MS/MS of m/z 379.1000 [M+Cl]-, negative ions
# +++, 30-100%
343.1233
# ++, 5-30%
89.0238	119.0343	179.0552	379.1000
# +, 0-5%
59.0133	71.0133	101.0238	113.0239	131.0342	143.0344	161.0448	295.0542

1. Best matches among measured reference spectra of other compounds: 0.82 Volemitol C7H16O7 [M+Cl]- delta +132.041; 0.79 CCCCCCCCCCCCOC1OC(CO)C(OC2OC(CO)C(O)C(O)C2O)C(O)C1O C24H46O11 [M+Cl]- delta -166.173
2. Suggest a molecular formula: C12H24O11
3. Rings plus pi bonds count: 1
4. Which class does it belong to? Lipids and lipid-like molecules > Fatty Acyls > Fatty acyl glycosides
5. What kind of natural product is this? Carbohydrates > Saccharides > Disaccharides
6. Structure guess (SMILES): OCC(O)C(O)C(OC1OC(CO)C(O)C(O)C1O)C(O)CO
7. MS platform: Orbitrap ID-X
8. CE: 20% (normalized)
